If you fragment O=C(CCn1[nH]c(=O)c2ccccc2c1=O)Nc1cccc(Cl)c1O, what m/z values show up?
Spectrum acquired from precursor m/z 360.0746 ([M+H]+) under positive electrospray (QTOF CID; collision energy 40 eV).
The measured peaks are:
x:130.0292 int:17 id:C8H4NO+ / x:148.0403 int:7 id:C8H6NO2+ / x:163.0508 int:74 id:C8H7N2O2+ / x:175.0507 int:100 id:C9H7N2O2+ / x:180.0233 int:2 / x:198.0320 int:3 id:C9H9ClNO2+ / x:217.0614 int:8 id:C11H9N2O3+
